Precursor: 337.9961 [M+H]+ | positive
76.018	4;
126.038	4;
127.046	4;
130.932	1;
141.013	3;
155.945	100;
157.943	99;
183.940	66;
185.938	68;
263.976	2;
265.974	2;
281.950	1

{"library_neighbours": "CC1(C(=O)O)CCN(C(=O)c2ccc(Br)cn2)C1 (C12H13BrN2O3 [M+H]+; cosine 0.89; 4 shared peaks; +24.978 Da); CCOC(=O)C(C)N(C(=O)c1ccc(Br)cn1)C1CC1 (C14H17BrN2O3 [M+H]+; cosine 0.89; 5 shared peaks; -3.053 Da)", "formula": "C13H12BrN3OS", "groups": "amide; pyridine; thiazole; aryl bromide", "name": "5-bromo-N-cyclopropyl-N-(4-methyl-1,3-thiazol-2-yl)pyridine-3-carboxamide", "smiles": "c1(N(C(=O)c2cncc(Br)c2)C2CC2)nc(C)cs1", "instrument": "Bruker timsTOF Pro 2", "collision_energy": "40 eV", "ccs": "166.3"}
